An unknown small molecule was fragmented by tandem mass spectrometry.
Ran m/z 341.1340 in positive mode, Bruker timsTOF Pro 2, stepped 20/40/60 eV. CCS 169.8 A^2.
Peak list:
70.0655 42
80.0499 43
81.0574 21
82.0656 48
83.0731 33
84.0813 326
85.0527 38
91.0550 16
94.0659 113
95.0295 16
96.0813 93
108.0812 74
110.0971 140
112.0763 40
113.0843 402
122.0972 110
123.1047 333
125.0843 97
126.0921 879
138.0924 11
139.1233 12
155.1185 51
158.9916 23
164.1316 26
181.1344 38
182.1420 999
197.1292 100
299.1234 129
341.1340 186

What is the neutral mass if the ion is [M+H]+? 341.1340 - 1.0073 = 340.1267 Da.
formula_candidates=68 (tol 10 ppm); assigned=C16H21FN2O3S; error=+3.0 ppm; rdbe=7
Fragment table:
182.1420 C10H18N2O+, loss of C6H4FO2S
126.0921 C7H12NO+, loss of C9H10FNO2S
123.1047 C8H13N+, loss of C8H9FNO3S
113.0843 C6H11NO+, loss of C10H11FNO2S
84.0813 C5H10N+, loss of C11H12FNO3S
Suggested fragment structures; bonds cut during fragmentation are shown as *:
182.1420 *N1CCCC1CN(C(C)=O)C1CC1
126.0921 *C(*)CN(C(C)=O)C1CC1
113.0843 *CN(C(C)=O)C1CC1
84.0813 *CC1CCCN1*
Note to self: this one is CC(=O)N(CC1CCCN1S(=O)(=O)c1ccccc1F)C1CC1, C16H21FN2O3S.
